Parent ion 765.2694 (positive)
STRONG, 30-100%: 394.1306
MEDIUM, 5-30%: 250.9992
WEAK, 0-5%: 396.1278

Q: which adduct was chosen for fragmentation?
[2M+Na]+
Molecule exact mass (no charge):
371.1403
Which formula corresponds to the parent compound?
C17H25NO6S
Major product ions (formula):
394.1306 C17H25NNaO6S+
MS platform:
Bruker timsTOF Pro 2
CE:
stepped 20/40/60 eV
Collision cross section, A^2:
277.5
